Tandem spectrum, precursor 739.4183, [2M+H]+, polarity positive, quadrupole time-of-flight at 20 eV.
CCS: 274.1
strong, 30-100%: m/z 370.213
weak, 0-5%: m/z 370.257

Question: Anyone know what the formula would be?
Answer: C21H27N3O3
Question: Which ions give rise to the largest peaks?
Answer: 370.213 C21H28N3O3+
